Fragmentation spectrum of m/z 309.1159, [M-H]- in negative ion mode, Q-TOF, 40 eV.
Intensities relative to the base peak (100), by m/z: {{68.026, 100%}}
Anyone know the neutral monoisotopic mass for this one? 310.1230
Top-ranked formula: C17H15FN4O
Any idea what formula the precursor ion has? C17H14FN4O-
Notes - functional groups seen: amide, benzene ring, aryl fluoride
Structure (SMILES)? c1cc(NC(=O)Cc2ccccc2F)ccc1Cn1cncn1
Annotated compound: 2-(2-fluorophenyl)-N-{4-[(1H-1,2,4-triazol-1-yl)methyl]phenyl}acetamide
